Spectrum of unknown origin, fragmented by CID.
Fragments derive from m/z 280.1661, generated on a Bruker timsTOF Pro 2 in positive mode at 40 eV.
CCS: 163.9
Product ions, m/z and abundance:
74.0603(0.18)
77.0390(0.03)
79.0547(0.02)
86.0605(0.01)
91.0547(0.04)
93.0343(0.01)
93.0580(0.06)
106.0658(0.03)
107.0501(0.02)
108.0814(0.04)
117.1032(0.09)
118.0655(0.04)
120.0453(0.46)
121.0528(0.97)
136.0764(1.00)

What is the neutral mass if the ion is [M+H]+? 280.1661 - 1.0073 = 279.1588 Da.
Exam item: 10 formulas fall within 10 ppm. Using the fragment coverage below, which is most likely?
C14H21N3O3 +1.9 ppm, 100%
C8H22N7O2P +5.6 ppm, 13%
C12H18FN7 -7.0 ppm, 9%
best_formula=C14H21N3O3 ppm_error=+1.9 rdbe=6
Here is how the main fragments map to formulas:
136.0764 C8H10NO+, loss of C6H12N2O2
121.0528 C7H7NO+, loss of C7H15N2O2
120.0453 C7H6NO+, loss of C7H16N2O2
118.0655 C8H8N+, loss of C6H14N2O3
117.1032 C5H13N2O+, loss of C9H9NO2
108.0814 C7H10N+, loss of C7H12N2O3
93.0580 C6H7N+, loss of C8H15N2O3
91.0547 C7H7+, loss of C7H15N3O3
74.0603 C3H8NO+, loss of C11H14N2O2
Structural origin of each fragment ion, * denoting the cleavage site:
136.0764 *CNc1ccccc1OC
121.0528 *Nc1ccccc1OC
120.0453 *Nc1ccccc1OC
117.1032 *N(C)CCC(=O)NC
Here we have 3-{2-[(2-methoxyphenyl)amino]-N-methylacetamido}-N-methylpropanamide, C14H21N3O3, whose SMILES is CNC(=O)CCN(C)C(=O)CNc1ccccc1OC.
